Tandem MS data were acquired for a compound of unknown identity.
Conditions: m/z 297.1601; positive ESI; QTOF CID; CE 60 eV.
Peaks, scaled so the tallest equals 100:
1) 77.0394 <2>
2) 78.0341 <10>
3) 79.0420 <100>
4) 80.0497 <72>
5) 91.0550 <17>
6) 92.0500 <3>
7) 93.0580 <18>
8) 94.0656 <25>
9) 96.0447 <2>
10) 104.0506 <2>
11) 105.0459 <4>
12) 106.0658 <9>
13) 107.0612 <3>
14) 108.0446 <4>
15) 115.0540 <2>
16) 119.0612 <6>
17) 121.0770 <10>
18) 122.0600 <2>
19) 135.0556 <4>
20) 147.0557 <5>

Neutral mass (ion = [M+H]+): 297.1601 - 1.0073 = 296.1528 Da.
24 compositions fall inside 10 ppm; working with C18H20N2O2 (+1.2 ppm; RDBE 10).
Assigned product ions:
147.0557 C8H7N2O+, loss of C10H14O
121.0770 C7H9N2+, loss of C11H12O2
119.0612 C7H7N2+, loss of C11H14O2
94.0656 C6H8N+, loss of C12H13NO2
93.0580 C6H7N+, loss of C12H14NO2
91.0550 C7H7+, loss of C11H14N2O2; benzyl/tropylium
80.0497 C5H6N+, loss of C13H15NO2
79.0420 C5H5N+, loss of C13H16NO2
78.0341 C5H4N+, loss of C13H17NO2
Fragmentation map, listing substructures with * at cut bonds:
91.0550 *Cc1ccccc1
80.0497 *c1ccncc1
79.0420 *c1ccncc1
78.0341 *c1ccncc1
Correct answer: O=C(c1ccncc1)N1CCOC(CCc2ccccc2)C1 with formula C18H20N2O2
